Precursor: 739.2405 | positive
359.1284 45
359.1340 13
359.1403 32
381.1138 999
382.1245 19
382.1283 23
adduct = [2M+Na]+
formula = C15H17F3N4O3
instrument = Bruker timsTOF Pro 2
collision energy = stepped 20/40/60 eV
